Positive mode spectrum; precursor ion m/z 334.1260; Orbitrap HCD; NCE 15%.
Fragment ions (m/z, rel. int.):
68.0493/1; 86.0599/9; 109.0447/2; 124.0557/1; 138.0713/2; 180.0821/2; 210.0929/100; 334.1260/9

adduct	[M+H]+
formula	C18H17F2NO3
smiles	OCC12COC(c3ccc(F)cc3)N1C(c1ccc(F)cc1)OC2
